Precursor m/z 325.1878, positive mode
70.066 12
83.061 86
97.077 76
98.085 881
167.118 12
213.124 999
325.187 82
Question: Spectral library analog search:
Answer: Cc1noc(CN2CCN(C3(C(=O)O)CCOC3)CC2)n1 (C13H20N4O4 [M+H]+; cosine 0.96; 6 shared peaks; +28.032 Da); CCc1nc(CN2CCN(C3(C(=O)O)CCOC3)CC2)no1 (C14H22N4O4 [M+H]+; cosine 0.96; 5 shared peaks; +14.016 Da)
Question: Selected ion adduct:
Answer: [M+H]+
Question: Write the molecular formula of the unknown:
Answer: C15H24N4O4
Question: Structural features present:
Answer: carboxylic acid; tertiary amine; piperazine
Question: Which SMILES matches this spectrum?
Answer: CCCc1noc(CN2CCN(C3(C(=O)O)CCOC3)CC2)n1
Question: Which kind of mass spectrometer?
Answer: Bruker timsTOF Pro 2
Question: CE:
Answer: 20/40/60 eV combined
Question: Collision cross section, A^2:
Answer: 176.4
